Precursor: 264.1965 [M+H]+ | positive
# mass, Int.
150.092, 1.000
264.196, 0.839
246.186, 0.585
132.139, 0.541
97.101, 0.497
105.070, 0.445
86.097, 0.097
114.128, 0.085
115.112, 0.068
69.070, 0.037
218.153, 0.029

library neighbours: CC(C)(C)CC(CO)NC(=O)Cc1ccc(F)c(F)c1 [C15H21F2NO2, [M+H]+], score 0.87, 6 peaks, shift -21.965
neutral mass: 263.1885
candidate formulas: C13H26FNO3 (-1.7 ppm), C16H25NO2 (+2.6 ppm), C11H26ClN5 (+5.9 ppm); 5 CHNOPSFCl formulas within 10 ppm
formula: C16H25NO2
fragments: 246.186 C16H24NO+; 150.092 C9H12NO+; 132.139 C7H18NO+; 105.070 C8H9+; 97.101 C7H13+
rdbe: 5
smiles: Cc1ccc(CC(=O)NC(CCO)C(C)(C)C)cc1
instrument: Bruker timsTOF Pro 2
collision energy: 20 eV
ccs: 161.9
